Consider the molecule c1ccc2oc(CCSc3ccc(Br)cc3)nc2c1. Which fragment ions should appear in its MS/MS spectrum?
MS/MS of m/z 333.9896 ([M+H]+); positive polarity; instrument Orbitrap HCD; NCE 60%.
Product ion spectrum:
mass=44.979;height=5 <CHS+>
mass=65.038;height=10
mass=93.033;height=4
mass=121.010;height=8 <C7H5S+>
mass=122.018;height=100 <C7H6S+>
mass=132.044;height=2 <C8H6NO+>
mass=133.052;height=2 <C8H7NO+>
mass=146.060;height=99 <C9H8NO+>
mass=147.068;height=5 <C9H9NO+>
mass=178.032;height=4 <C9H8NOS+>
mass=186.921;height=9 <C6H4BrS+>
mass=200.937;height=9 <C7H6BrS+>
